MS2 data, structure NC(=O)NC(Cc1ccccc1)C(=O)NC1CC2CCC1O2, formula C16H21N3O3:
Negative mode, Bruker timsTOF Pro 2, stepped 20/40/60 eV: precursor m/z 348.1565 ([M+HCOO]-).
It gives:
'259.146','999'  '302.152','433'
'167.083','253'  '242.119','250'
'146.060','36'  '91.056','32'
'186.093','25'
